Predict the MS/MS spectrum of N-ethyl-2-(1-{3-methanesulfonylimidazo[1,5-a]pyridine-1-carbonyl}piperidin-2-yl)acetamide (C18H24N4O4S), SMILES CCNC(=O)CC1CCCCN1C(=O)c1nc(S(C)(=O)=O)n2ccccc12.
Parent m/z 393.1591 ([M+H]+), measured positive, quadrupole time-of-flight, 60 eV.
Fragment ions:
# large
223.0177
# medium
145.0401; 144.0323; 117.0452; 116.0373; 104.0385
CCS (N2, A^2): 193.4
